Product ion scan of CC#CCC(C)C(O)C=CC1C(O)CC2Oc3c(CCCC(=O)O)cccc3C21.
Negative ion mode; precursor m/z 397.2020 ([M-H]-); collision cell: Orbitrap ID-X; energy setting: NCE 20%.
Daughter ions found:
strong (>30%): 397.2008 [C24H29O5-] 269.1171 [C17H17O3-] 361.1797 [C24H25O3-]
medium (5-30%): 287.1277 [C17H19O4-] 379.1901 [C24H27O4-] 317.1899 [C23H25O-]
weak (<5%): 243.1378 [C16H19O2-] 246.0886 [C14H14O4-] 343.1685 [C24H23O2-] 225.1274 [C16H17O-]
